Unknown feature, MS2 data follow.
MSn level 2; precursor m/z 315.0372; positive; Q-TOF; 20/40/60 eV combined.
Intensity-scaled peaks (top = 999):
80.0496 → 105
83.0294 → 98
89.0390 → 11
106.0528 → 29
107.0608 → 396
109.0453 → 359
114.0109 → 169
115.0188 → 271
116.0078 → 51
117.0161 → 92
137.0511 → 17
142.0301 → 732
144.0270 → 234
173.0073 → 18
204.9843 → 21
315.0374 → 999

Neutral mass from [M+H]+: 315.0372 - 1.0073 = 314.0299 Da.
90 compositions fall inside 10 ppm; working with C13H12ClFN2O2S (+2.3 ppm; RDBE 8).
Formulas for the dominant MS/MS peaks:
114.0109 C5H5ClN+, loss of C8H8FNO2S
109.0453 C7H6F+, loss of C6H7ClN2O2S; fluorobenzyl
107.0608 C6H7N2+, loss of C7H6ClFO2S
Explained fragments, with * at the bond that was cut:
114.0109 *c1ccnc(*)c1Cl
109.0453 *c1ccc(F)c(C)c1
107.0608 *Nc1ccnc(C)c1*
Candidate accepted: Cc1cc(S(=O)(=O)Nc2ccnc(C)c2Cl)ccc1F, C13H12ClFN2O2S.
